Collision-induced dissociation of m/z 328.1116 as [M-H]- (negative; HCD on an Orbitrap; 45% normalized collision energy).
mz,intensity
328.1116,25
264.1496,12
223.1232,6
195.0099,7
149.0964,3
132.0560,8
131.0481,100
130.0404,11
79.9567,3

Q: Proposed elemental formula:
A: C17H19N3O2S
Q: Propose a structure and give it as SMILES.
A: Cc1cc(C)c(C)c(S(=O)(=O)Nc2ccn3nccc3c2)c1C
